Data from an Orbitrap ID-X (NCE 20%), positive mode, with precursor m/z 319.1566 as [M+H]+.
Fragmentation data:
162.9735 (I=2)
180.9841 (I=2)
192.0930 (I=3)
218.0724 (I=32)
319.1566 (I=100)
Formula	C16H19FN4O2
Fragments	218.0724 C11H9FN3O+
Smiles	CC1(NC(=O)NCc2ccc(-n3ccnc3)c(F)c2)CCOC1
